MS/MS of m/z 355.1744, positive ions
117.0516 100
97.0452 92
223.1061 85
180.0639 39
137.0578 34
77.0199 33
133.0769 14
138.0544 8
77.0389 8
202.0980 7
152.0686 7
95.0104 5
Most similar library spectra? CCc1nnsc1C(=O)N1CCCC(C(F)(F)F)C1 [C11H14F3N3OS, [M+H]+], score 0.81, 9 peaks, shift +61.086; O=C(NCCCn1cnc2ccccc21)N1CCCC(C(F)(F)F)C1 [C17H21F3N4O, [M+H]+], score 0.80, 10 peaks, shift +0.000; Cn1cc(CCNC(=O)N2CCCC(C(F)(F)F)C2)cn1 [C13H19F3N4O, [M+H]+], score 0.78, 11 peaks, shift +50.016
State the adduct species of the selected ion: [M+H]+
Anyone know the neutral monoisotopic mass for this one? 354.1667
Assigned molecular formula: C17H21F3N4O
Which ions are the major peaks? 223.1061 C9H14F3N2O+, 180.0639 C7H9F3NO+, 137.0578 C6H8F3+, 117.0516 C6H7F2+, 97.0452 C6H6F+
How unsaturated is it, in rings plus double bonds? 8
Any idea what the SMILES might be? Cc1nc2ccccc2n1CCNC(=O)N1CCCC(C(F)(F)F)C1
Which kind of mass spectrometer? Bruker timsTOF Pro 2
CE: 60 eV
Collision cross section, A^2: 172.8
